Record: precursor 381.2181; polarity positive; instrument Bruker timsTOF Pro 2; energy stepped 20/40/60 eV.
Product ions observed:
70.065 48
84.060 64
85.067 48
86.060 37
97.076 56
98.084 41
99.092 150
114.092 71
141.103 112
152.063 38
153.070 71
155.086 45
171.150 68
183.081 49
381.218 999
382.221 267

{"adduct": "[M+H]+", "candidate_formulas": "C23H28N2O3 (+2.2 ppm), C18H37ClN2S2 (+5.7 ppm), C12H28N8O6 (-6.2 ppm), C16H33FN4OS2 (+7.5 ppm), C13H29ClF4N6 (+7.9 ppm); 53 CHNOPSFCl formulas within 10 ppm", "formula": "C23H28N2O3", "precursor_ion": "C23H29N2O3+", "fragments": "171.150 C9H19N2O+; 153.070 C12H9+; 141.103 C7H13N2O+; 114.092 C6H12NO+; 99.092 C5H11N2+", "groups": "amide; tertiary amine; benzene ring; piperazine", "smiles": "O=C(COc1ccc(-c2ccccc2)cc1)N1CCN(CC2CCCO2)CC1", "name": "2-{[1,1'-biphenyl]-4-yloxy}-1-{4-[(oxolan-2-yl)methyl]piperazin-1-yl}ethan-1-one"}
